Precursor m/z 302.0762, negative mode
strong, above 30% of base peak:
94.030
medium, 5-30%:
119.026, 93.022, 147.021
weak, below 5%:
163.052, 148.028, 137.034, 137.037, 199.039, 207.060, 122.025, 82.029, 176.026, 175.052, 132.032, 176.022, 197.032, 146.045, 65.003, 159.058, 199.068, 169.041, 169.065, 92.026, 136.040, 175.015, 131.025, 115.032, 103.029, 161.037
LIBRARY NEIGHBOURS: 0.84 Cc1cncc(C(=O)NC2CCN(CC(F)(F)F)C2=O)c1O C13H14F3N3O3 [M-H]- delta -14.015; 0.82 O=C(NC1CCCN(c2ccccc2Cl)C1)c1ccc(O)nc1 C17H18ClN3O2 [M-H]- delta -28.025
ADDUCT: [M-H]-
FORMULA: C12H12F3N3O3
FRAGMENTS: 119.026 C6H3N2O-, 94.030 C5H4NO-, 93.022 C5H3NO-
GROUPS: amide; lactam; pyridine; trifluoromethyl
SMILES: c1ncc(C(=O)NC2CCN(CC(F)(F)F)C2=O)cc1O
INSTRUMENT: Bruker timsTOF Pro 2
COLLISION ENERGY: 60 eV
CCS: 169.5
